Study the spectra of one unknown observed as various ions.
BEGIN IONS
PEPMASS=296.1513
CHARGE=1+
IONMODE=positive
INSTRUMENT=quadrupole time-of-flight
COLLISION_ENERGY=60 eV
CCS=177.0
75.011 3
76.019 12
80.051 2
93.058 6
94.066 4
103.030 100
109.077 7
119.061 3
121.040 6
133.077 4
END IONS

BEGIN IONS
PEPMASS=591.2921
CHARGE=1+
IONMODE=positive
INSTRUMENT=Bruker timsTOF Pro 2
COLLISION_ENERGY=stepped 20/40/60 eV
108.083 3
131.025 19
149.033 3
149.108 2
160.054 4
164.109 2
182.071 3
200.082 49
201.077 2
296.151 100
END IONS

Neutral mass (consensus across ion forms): 295.1440 from 296.1513 as [M+H]+, 295.1424 from 591.2921 as [2M+H]+
Formula: C16H17N5O. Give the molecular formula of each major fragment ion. from the [2M+H]+ precursor, 296.151 C16H18N5O+; 200.082 C11H10N3O+; 131.025 C7H3N2O+. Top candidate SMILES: Cc1n[nH]c(C)c1C1CCCN1C(=O)c1ccc(C#N)cn1.
